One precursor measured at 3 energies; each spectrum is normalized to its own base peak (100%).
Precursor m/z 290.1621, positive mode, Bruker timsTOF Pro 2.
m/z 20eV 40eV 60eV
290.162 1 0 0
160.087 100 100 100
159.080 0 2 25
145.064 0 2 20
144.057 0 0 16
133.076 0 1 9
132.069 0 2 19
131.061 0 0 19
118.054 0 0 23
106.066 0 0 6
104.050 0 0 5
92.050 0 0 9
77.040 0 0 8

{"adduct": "[M+H]+", "fragments": "160.087 C9H10N3+, 144.057 C8H6N3+, 131.061 C8H7N2+", "formula": "C14H19N5O2", "name": "4-({1,3-dimethyl-1H-pyrazolo[3,4-b]pyridin-5-yl}methyl)morpholine-2-carboxamide", "smiles": "Cc1nn(C)c2ncc(CN3CCOC(C(N)=O)C3)cc12"}
